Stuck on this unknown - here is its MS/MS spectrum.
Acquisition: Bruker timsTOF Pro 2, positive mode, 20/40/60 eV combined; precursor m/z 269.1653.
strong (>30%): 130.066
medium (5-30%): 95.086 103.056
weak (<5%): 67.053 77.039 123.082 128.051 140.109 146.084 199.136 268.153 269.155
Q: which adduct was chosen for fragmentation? [M+H]+
m/z 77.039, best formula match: C6H5+
Key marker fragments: 77.039 = phenyl
Formula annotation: C17H20N2O
Sum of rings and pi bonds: 9
What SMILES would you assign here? O=C(NCc1cc2ccccc2[nH]1)C1CC2CCC1C2
